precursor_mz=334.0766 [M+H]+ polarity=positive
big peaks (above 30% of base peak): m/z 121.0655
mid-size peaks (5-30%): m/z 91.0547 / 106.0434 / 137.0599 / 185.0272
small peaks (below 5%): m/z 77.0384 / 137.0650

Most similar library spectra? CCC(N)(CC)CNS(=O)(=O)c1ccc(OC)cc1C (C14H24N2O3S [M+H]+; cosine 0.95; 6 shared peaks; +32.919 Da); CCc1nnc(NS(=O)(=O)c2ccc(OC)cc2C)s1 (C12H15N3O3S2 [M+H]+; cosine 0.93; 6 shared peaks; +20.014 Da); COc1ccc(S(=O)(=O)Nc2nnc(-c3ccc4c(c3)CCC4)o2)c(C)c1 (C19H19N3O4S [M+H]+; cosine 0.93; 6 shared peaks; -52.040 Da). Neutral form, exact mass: 333.0705. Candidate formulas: C8H20ClN5O3S2 (-0.9 ppm), C14H9F6N3 (-2.2 ppm), C13H19NO5S2 (-3.4 ppm), C11H13ClF5N3O (+7.8 ppm), C10H16N5O4PS (+9.8 ppm); 79 CHNOPSFCl formulas within 10 ppm. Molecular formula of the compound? C13H19NO5S2. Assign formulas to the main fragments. 185.0272 C8H9O3S+; 121.0655 C8H9O+; 106.0434 C4H10OS+; 91.0547 C7H7+; 77.0384 C6H5+. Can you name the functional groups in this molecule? sulfone; methoxy; sulfonamide; benzene ring. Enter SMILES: c1(OC)ccc(S(=O)(=O)NC2CS(=O)(=O)C2(C)C)c(C)c1. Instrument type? Bruker timsTOF Pro 2. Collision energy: 40 eV.
